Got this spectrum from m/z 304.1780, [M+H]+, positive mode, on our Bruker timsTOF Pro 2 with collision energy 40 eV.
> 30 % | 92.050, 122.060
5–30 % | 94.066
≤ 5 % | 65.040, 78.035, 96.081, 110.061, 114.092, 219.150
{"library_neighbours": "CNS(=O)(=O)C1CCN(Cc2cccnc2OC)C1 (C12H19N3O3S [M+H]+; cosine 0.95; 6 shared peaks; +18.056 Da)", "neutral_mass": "303.1695", "candidate_formulas": "C12H22FN5O3 (+0.2 ppm), C7H23ClFN9O (+3.0 ppm), C15H21N5O2 (+4.0 ppm), C12H22F5N3 (-8.8 ppm); 16 CHNOPSFCl formulas within 10 ppm", "formula": "C15H21N5O2", "rdbe": "8", "groups": "alcohol; methoxy; tertiary amine; pyridine; piperidine", "smiles": "COc1ncccc1CN1CCCC(O)(Cn2ccnn2)C1"}
